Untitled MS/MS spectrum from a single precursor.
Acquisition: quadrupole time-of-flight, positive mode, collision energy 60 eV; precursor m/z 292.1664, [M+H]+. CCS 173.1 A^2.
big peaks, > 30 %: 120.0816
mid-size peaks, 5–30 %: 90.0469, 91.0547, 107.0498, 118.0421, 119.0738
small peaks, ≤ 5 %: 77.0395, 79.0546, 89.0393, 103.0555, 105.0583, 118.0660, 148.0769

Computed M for [M+H]+: 292.1664 - 1.0073 = 291.1591
How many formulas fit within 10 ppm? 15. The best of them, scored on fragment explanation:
C15H21N3O3 +2.9 ppm, 100%
C13H18FN7 -5.7 ppm, 100%
C8H18FN9O2 +8.2 ppm, 95%
The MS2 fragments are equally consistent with C15H21N3O3 and with C13H18FN7; C15H21N3O3 is the formula (+2.9 ppm, RDBE 7).
What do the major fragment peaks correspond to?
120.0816 C8H10N+, loss of C7H12N2O3
119.0738 C8H9N+, loss of C7H13N2O3
107.0498 C7H7O+, loss of C8H15N3O2
91.0547 C7H7+, loss of C8H15N3O3; benzyl/tropylium
90.0469 C7H6+, loss of C8H16N3O3
89.0393 C7H5+, loss of C8H17N3O3
77.0395 C6H5+, loss of C9H17N3O3; phenyl
Structural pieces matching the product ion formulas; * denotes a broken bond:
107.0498 *C(=O)c1ccc(*)cc1
91.0547 *Cc1ccc(*)cc1
90.0469 *Cc1ccc(*)cc1
89.0393 *Cc1ccc(*)cc1
Annotation: CNC(=O)c1ccc(CN2CC(OC)CC2C(N)=O)cc1, C15H21N3O3
